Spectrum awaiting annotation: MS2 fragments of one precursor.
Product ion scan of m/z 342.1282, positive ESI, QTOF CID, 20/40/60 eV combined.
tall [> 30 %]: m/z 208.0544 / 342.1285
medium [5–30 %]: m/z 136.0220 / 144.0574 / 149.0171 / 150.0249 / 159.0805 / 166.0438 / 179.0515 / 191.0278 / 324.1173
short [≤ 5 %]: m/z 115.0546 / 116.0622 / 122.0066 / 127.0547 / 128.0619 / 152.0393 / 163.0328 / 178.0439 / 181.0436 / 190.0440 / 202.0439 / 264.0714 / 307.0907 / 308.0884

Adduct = [M+H]+
Neutral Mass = 341.1198
Formula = C18H19N3O2S
Rdbe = 11
Name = 5-(3-methoxyphenyl)-1-{5-methylthieno[2,3-d]pyrimidin-4-yl}pyrrolidin-3-ol
Smiles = c1sc2ncnc(N3CC(O)CC3c3cccc(OC)c3)c2c1C
